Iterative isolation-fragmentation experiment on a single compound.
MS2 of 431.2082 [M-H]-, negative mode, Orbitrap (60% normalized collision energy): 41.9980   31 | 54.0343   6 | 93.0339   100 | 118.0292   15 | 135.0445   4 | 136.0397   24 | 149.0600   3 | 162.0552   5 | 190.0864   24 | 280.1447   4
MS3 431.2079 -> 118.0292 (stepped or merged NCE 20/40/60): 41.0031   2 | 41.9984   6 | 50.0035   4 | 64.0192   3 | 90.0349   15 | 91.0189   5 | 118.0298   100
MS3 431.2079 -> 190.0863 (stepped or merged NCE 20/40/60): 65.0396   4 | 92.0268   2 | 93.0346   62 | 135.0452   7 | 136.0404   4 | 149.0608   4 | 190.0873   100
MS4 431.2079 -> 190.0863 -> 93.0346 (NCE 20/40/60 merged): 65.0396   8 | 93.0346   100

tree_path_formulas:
C25H27N4O3- -(C18H23N3O2)-> C7H4NO-
C25H27N4O3- -(C14H15N3O)-> C11H12NO2- -(C5H7NO)-> C6H5O-
- Molecular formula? C25H28N4O3
- Give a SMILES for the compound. C1CC(NC(=O)c2ccccc2OC)CCN1C(=O)c1cc(-c2ccc(C)cc2C)n[nH]1
